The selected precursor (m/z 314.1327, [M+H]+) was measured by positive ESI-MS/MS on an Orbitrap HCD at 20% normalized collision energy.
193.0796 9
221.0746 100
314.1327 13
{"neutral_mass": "313.1249", "formula": "C17H19N3OS", "fragments": "221.0746 C11H13N2OS+, 193.0796 C10H13N2S+", "smiles": "Cc1nc(SCC(=O)Nc2ccccc2)nc2c1CCCC2", "name": "2-[(4-methyl-5,6,7,8-tetrahydroquinazolin-2-yl)sulfanyl]-N-phenylacetamide"}
